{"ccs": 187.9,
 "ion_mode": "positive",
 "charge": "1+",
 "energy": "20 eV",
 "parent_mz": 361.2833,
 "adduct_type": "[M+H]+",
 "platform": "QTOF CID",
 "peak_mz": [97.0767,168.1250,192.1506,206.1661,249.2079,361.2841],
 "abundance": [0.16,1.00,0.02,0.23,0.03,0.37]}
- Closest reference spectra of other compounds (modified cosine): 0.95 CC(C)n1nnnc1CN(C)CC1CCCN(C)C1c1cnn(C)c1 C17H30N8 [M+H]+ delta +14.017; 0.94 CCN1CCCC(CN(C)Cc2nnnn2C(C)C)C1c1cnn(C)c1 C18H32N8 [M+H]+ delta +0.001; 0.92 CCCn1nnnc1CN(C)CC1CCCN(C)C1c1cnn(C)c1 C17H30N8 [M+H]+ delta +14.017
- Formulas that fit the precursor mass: C17H37ClN6 (-2.2 ppm), C18H32N8 (+2.9 ppm), C17H36N4O4 (+6.6 ppm), C19H37FN2O3 (-7.8 ppm); 10 CHNOPSFCl formulas within 10 ppm
- Formula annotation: C18H32N8
- Present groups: tertiary amine, piperidine, pyrazole
- Annotation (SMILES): C(C)Cn1nnnc1CN(C)CC1CCCN(CC)C1c1cnn(C)c1
